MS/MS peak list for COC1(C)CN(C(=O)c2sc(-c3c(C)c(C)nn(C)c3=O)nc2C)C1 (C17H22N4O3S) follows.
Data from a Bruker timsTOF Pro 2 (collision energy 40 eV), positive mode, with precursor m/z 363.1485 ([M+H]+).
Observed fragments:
large (above 30% of base peak) at m/z 262.065 [C12H12N3O2S+].
medium (5-30%) at m/z 234.070 [C11H12N3OS+],164.083,291.092 [C13H15N4O2S+].
small (below 5%) at m/z 363.150 [C17H23N4O3S+].
